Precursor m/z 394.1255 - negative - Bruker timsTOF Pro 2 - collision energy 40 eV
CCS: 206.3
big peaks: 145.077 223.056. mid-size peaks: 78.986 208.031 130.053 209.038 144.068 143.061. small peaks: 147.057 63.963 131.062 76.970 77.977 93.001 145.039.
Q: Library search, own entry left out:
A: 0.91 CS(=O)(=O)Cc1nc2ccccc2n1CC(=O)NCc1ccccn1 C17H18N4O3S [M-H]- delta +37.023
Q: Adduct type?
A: [M-H]-
Q: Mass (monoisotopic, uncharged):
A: 395.1337
Q: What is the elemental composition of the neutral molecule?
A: C18H25N3O3S2
Q: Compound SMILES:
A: c12ccccc1nc(CS(C)(=O)=O)n2CC(=O)NC1CCC(SCC)C1
